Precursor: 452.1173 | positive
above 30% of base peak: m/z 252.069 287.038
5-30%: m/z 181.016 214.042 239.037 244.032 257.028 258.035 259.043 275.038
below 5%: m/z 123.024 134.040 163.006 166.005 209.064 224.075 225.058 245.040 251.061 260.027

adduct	[M+H]+
candidate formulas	C24H19ClFN3O3 (+0.3 ppm), C13H25F3N5O3PS2 (+2.6 ppm), C20H20F3N5S2 (-2.7 ppm); 139 CHNOPSFCl formulas within 5 ppm
formula	C24H19ClFN3O3
rdbe	16
smiles	CCOc1ccccc1NC(=O)Cn1c(=O)nc(-c2ccccc2F)c2cc(Cl)ccc21
instrument	Orbitrap ID-X
collision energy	60% (normalized)
